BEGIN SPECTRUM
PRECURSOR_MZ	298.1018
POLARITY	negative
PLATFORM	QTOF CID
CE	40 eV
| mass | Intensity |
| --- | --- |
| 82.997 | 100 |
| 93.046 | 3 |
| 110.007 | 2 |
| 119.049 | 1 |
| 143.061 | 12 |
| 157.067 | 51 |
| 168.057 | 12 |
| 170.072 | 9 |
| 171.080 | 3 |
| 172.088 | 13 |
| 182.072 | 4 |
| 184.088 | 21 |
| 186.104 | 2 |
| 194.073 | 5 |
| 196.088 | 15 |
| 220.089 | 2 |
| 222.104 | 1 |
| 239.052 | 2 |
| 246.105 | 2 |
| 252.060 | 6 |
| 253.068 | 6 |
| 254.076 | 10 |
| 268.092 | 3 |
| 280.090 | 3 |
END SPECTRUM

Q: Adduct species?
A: [M-H]-
Q: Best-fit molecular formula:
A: C16H17N3OS
Q: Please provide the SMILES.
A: OCCn1nc(-c2ccccc2)cc1NCc1ccsc1
Q: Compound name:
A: 2-(3-phenyl-5-{[(thiophen-3-yl)methyl]amino}-1H-pyrazol-1-yl)ethan-1-ol
